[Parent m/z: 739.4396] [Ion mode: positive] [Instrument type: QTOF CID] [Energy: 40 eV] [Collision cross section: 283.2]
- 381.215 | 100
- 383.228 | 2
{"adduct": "[2M+Na]+", "neutral_mass": "358.2256", "formula": "C21H30N2O3"}
